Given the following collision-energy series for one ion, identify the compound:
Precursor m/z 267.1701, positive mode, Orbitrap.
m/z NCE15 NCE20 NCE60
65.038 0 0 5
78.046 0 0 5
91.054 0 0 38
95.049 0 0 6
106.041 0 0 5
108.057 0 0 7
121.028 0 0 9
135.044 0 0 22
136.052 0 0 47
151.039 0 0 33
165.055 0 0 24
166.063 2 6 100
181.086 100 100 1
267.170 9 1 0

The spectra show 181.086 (C10H13O3+) as the strongest signal at low energy, with 166.063 (C9H10O3+) taking its place at high energy.
ADDUCT: [M+H]+
FRAGMENTS: 181.086 C10H13O3+, 166.063 C9H10O3+, 165.055 C9H9O3+, 151.039 C8H7O3+, 136.052 C8H8O2+, 135.044 C8H7O2+, 91.054 C7H7+
FORMULA: C14H22N2O3
CLASS: Benzenoids > Benzene and substituted derivatives > Phenylmethylamines
NAME: Trimetazidine
SMILES: COc1ccc(CN2CCNCC2)c(OC)c1OC
